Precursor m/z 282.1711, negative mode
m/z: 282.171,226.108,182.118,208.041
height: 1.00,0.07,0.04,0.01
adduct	[M-H]-
formula	C15H25NO4
neutral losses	C4H8 (butene) to 226.108; C5H8O2 (a Boc group, as isobutene + CO2) to 182.118
smiles	CC(C)(C)OC(=O)N1CC2(CCC(CC(=O)O)CC2)C1
instrument	Orbitrap ID-X
collision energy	NCE 20
